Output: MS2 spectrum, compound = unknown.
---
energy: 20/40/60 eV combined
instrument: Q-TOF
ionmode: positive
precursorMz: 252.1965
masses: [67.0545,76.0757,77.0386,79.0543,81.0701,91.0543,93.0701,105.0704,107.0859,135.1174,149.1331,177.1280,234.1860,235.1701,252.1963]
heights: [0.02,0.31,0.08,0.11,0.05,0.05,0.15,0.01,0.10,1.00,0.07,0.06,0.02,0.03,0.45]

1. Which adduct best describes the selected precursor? [M+H]+
2. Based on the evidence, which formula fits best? C15H25NO2
3. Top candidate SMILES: O=C(CC12CC3CC(CC(C3)C1)C2)NCCCO
